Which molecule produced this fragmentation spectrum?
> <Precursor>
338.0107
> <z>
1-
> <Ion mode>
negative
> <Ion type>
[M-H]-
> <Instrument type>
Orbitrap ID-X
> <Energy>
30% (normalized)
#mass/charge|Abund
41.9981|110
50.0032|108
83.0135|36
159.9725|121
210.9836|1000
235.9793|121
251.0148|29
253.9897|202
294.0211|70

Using [M-H]-, the arithmetic 338.0107 + 1.0073 gives 339.0180 Da for M.
55 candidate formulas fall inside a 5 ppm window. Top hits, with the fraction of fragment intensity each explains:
C10H14NO8PS +0.6 ppm, 100%
C9H8ClF2N5O5 -0.7 ppm, 100%
C14H11Cl2N3O3 +0.7 ppm, 100%
C13H11ClN3O4P +1.2 ppm, 100%
C9H10FN3O8S +2.1 ppm, 100%
Tie-break: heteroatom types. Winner C14H11Cl2N3O3 (+0.7 ppm, RDBE 10); runner-up C10H14NO8PS needs more element kinds.
Identify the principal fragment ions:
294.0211 C13H10Cl2N3O-, loss of carbon dioxide (CO2)
253.9897 C10H6Cl2N3O-, loss of C4H4O2
235.9793 C10H4Cl2N3-, loss of C4H6O3
210.9836 C9H5Cl2N2-, loss of C5H5NO3
83.0135 C4H3O2-, loss of C10H7Cl2N3O
50.0032 C3N-, loss of C11H10Cl2N2O3
41.9981 CNO-, loss of C13H10Cl2N2O2; cyanate
The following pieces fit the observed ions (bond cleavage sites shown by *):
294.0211 *CC(C*)NC(=O)c1cn(-c2ccc(Cl)c(Cl)c2)cn1
253.9897 *NC(=O)c1cn(-c2ccc(Cl)c(Cl)c2)cn1
210.9836 *c1cn(-c2ccc(Cl)c(Cl)c2)cn1
83.0135 *C1COC(=O)C1
ID: O=C1CC(NC(=O)c2cn(-c3ccc(Cl)c(Cl)c3)cn2)CO1  FORMULA: C14H11Cl2N3O3
